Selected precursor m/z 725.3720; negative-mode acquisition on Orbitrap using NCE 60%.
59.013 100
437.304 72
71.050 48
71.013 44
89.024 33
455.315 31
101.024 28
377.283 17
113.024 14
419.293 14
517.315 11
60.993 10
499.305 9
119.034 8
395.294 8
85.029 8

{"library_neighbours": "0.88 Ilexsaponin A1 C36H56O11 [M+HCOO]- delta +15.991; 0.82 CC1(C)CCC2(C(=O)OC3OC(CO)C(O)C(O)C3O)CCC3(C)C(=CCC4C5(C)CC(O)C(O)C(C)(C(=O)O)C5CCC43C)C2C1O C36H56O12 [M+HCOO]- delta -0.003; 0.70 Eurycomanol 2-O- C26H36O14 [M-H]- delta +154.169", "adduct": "[M+HCOO]-", "formula": "C36H56O12", "fragments": "455.315 C29H43O4-, 437.304 C29H41O3-, 377.283 C27H37O-, 101.024 C4H5O3-, 89.024 C3H5O3-, 71.050 C4H7O-, 71.013 C3H3O2-, 59.013 C2H3O2-", "rdbe": "9", "np_class": "Terpenoids; Triterpenoids", "smiles": "CC1CCC2(C(=O)OC3OC(CO)C(O)C(O)C3O)CCC3(C)C(=CCC4C5(C)CC(O)C(O)C(C)(C(=O)O)C5CCC43C)C2C1(C)O", "name": "Suavissimoside R1", "reported_from": "Rubus rigidus, Rubus ellipticus and others"}
